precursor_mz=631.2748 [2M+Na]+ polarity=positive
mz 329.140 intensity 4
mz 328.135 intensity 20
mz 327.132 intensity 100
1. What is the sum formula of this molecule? C16H20N2O4
2. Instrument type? Bruker timsTOF Pro 2
3. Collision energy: 40 eV
4. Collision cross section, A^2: 243.1
